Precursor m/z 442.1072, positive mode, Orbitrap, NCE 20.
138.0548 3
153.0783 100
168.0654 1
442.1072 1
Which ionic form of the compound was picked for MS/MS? [M+H]+
Possible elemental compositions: C27H17F2NOS (+0.1 ppm), C21H19N3O6S (+1.1 ppm), C19H21F2N3O3S2 (+1.5 ppm), C17H26F2NO4PS2 (-2.2 ppm), C13H23N5O8S2 (+2.5 ppm); 137 CHNOPSFCl formulas within 5 ppm
State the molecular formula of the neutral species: C21H19N3O6S
Output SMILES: COc1ccc(OC)c(NS(=O)(=O)c2ccc3c(c2)C(=O)N(C)c2ncccc2O3)c1
Library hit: N-(2,5-dimethoxyphenyl)-11-methyl-10-oxo-10,11-dihydropyrido[3,2-b][1,4]benzoxazepine-8-sulfonamide
